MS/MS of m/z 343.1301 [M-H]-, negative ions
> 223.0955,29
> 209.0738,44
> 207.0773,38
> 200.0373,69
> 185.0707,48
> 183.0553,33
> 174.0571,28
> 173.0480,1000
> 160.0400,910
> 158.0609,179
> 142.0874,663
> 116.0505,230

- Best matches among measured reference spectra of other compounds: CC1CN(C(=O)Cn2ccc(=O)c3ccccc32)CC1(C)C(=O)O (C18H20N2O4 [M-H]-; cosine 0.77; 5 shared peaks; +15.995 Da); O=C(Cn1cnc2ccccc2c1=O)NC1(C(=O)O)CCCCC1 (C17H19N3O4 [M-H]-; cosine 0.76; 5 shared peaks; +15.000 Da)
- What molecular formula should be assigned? C18H20N2O5
- Peak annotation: 209.0738 C13H9N2O-, 200.0373 C11H6NO3-, 185.0707 C11H9N2O-, 173.0480 C10H7NO2-, 160.0400 C9H6NO2-, 158.0609 C10H8NO-, 142.0874 C7H12NO2-, 116.0505 C8H6N-
- Putative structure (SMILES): Cc1ccc2c(c1)C(=O)N(CC(=O)N1CCCC(C)C1C(=O)O)C2=O
- Instrument: Bruker timsTOF Pro 2
- Energy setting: 60 eV
- CCS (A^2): 199.0
